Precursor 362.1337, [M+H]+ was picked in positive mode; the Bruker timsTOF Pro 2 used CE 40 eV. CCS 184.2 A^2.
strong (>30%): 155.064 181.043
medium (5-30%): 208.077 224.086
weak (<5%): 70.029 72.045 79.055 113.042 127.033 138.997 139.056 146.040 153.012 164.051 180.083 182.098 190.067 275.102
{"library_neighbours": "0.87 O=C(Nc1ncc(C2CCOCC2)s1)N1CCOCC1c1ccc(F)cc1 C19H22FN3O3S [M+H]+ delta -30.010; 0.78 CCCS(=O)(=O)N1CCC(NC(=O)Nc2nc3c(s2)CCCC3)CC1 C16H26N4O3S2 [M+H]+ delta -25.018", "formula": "C18H20FN3O2S", "smiles": "s1c(NC(=O)N2CCOCC2c2ccc(F)cc2)nc2c1CCCC2", "name": "3-(4-fluorophenyl)-N-(4,5,6,7-tetrahydro-1,3-benzothiazol-2-yl)morpholine-4-carboxamide"}
